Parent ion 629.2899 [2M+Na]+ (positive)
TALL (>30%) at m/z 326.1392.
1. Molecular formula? C15H18FN5O
2. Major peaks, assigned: 326.1392 C15H18FN5NaO+
3. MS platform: Bruker timsTOF Pro 2
4. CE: 40 eV
5. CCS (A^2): 248.6
